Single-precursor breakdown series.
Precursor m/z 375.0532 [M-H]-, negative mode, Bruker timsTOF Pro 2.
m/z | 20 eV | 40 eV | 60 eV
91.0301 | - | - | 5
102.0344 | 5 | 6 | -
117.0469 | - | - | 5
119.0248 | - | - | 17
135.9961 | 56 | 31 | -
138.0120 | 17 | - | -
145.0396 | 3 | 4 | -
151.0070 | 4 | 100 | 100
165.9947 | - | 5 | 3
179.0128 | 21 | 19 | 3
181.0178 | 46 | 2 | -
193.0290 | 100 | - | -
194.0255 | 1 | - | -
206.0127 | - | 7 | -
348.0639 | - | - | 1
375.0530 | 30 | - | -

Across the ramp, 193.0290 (C8H6ClN4-) is the base peak at the low end and 151.0070 (C7H4ClN2-) at the high end.
1. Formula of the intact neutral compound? C16H14Cl2N6O
2. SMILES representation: CC(NC(=O)Cn1nnc(-c2ccc(Cl)cc2)n1)c1ccc(Cl)cn1
